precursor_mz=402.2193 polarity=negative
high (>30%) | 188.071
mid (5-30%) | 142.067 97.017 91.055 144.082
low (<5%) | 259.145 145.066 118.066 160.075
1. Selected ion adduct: [M-H]-
2. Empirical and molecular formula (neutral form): C25H29N3O2
3. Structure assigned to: 3-(1H-indol-3-yl)-N-[1-oxo-3-phenyl-1-(pyrrolidin-1-yl)propan-2-yl]butanamide
4. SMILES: O=C(CC(C)c1c[nH]c2ccccc12)NC(Cc1ccccc1)C(=O)N1CCCC1
5. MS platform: Bruker timsTOF Pro 2
6. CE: 40 eV
7. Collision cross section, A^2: 195.5
